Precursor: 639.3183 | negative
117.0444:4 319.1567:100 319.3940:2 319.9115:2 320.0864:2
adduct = [2M-H]-
neutral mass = 320.1637
formula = C19H20N4O
smiles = O=C(Nc1ccccc1N1CCCCC1)c1ccc2[nH]cnc2c1
name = N-[2-(piperidin-1-yl)phenyl]-1H-1,3-benzodiazole-5-carboxamide
instrument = Bruker timsTOF Pro 2
collision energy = 20/40/60 eV combined
ccs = 245.2
